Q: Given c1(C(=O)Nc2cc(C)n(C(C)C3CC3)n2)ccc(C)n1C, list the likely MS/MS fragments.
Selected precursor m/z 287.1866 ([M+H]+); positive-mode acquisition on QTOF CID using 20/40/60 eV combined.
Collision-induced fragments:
30-100%: 96.0812, 122.0605, 219.1247, 287.1873 | 5-30%: 81.0572, 124.0515, 201.1141, 269.1760
CCS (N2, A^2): 172.6
